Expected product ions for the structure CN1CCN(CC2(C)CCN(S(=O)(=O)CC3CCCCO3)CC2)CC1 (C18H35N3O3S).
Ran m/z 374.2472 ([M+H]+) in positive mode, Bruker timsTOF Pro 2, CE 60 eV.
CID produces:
high [30-100%]: [112.1129]
mid [5-30%]: [70.0658	79.0547	81.0706	84.0807	85.0653	95.0863	101.1079	110.0971	113.1079	190.0907]
low [0-5%]: [98.0843]
